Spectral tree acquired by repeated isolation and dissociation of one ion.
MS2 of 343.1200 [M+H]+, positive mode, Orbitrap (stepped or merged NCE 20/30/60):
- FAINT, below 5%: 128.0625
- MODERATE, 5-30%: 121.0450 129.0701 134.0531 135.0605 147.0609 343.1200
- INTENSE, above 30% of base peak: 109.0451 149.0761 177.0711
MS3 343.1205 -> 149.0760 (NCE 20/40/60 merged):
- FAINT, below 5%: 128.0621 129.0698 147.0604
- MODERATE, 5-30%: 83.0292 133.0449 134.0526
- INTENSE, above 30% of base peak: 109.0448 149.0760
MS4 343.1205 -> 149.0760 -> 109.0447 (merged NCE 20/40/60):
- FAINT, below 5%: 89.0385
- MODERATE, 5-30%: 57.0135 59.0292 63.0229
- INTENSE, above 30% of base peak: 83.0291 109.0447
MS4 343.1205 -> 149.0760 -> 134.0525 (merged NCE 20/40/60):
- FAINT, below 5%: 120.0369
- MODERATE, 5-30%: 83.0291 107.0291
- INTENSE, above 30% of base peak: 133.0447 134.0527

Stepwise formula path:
C17H16FN4O3+ -(C7H6N4O3)-> C10H10F+ -(C3H4)-> C7H6F+
C17H16FN4O3+ -(C7H6N4O3)-> C10H10F+ -(CH3)-> C9H7F+
Anyone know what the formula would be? C17H15FN4O3. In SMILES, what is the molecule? Cn1cc(-c2noc(C3(Cc4ccc(F)cc4)CC3)n2)c(=O)[nH]c1=O.
